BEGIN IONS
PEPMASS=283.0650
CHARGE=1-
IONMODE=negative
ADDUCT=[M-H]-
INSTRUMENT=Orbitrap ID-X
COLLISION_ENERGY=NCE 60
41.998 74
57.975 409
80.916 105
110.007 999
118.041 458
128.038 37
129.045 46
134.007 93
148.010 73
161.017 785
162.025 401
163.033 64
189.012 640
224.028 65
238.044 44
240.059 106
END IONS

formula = C14H12N4OS
smiles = Cc1ccc2[nH]c(N)nc(=O)c2c1Sc1ccncc1
name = Nolatrexed
